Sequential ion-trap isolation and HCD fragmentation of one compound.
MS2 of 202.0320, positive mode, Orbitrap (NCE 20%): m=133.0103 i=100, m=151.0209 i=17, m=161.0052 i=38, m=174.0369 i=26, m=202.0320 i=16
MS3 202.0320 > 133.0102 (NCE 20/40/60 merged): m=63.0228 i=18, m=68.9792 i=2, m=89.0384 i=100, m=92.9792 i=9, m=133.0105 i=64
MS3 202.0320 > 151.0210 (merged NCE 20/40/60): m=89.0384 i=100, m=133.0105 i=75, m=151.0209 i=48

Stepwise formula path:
C11H8NOS+ -(C3HN)-> C8H7OS+
1. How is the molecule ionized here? [M+H-H2O]+
2. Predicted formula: C11H9NO2S
3. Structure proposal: Cc1nc(C(=O)O)c(-c2ccccc2)s1
